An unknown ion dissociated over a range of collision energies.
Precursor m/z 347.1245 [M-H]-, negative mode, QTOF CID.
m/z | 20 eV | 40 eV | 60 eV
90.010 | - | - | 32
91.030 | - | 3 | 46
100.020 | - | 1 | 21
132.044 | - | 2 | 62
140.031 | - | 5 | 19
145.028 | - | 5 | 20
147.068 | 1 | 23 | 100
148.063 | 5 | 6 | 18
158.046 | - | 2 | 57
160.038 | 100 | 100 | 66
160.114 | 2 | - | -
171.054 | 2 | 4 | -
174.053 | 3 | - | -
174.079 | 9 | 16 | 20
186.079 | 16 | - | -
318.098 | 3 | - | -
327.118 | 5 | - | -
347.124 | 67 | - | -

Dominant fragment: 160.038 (C7H5F3N-) at low energy, 147.068 (C7H7N4-) at high energy.
Formula	C16H15F3N6
Name	N-{1-methyl-1H-pyrazolo[3,4-d]pyrimidin-4-yl}-1-[4-(trifluoromethyl)phenyl]azetidin-3-amine
Smiles	Cn1ncc2c(NC3CN(c4ccc(C(F)(F)F)cc4)C3)ncnc21
